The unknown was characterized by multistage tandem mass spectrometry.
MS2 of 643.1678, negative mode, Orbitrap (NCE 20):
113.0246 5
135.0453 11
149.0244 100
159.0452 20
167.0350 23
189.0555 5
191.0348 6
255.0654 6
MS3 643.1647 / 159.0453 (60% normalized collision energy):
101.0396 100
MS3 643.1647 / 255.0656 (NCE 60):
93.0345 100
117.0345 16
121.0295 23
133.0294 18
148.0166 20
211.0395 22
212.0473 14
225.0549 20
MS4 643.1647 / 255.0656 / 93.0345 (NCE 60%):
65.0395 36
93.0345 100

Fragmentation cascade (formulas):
C31H31O15-, minus C21H24O13 gives C10H7O2-
C31H31O15-, minus C16H20O11 gives C15H11O4-, minus C9H6O3 gives C6H5O-
Precursor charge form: [M+HCOO]-
Molecular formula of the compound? C30H30O13
Any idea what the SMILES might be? O=C1C=CC(O)(CC(=O)OCC2OC(OC(=O)CC3(O)C=CC(=O)C=C3)C(OC(=O)Cc3ccccc3)C(O)C2O)C=C1
Title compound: Jacaglabroside b
Known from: Jacaranda glabra
